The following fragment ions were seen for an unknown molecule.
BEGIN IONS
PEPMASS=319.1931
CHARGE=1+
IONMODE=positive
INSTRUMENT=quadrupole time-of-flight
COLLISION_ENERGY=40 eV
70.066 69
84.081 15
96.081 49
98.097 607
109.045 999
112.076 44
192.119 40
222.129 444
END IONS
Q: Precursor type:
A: [M+H]+
Q: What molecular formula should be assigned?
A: C17H23FN4O
Q: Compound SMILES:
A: Cc1nnc(CN2CCCC(OCc3ccccc3F)C2)n1C
